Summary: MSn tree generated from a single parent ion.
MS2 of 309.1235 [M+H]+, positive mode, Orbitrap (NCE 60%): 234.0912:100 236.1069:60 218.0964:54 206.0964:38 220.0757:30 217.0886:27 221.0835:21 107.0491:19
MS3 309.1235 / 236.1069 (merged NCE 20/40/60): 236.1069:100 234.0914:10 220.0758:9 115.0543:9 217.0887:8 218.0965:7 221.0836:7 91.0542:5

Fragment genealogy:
C18H17N2O3+, minus C2H3NO2 gives C16H14NO+
FORMULA: C18H16N2O3
CLASS: Harmala alkaloids
SMILES: O=C(O)C1Cc2c([nH]c3ccccc23)C(c2ccc(O)cc2)N1
